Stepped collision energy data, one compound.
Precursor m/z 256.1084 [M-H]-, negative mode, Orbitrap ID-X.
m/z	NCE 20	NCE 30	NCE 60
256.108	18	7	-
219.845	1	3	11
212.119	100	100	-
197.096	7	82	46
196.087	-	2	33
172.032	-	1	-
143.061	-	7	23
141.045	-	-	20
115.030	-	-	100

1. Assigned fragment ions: 212.119 C13H14N3-; 196.087 C12H10N3-
2. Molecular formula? C14H15N3O2
3. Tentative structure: Cn1nc(C2CC2)c2c(C(=O)O)cc(C3CC3)nc21
